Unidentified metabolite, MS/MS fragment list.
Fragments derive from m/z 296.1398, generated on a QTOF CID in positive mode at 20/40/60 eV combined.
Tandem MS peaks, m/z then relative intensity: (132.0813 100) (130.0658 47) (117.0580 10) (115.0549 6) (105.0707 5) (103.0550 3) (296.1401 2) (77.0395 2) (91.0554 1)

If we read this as [M+H]+, the neutral should be 296.1398 - 1.0073 = 295.1325 Da.
formula_candidates=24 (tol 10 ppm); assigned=C17H17N3O2; error=+1.5 ppm; rdbe=11
The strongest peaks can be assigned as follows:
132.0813 C9H10N+, loss of C8H8N2O2
130.0658 C9H8N+, loss of C8H10N2O2
117.0580 C8H7N+, loss of C9H11N2O2
115.0549 C9H7+, loss of C8H11N3O2
105.0707 C8H9+, loss of C9H9N3O2
103.0550 C8H7+, loss of C9H11N3O2
Verdict: NC(=O)c1ccc(NC(=O)C2Cc3ccccc3CN2)cc1 (formula C17H17N3O2).
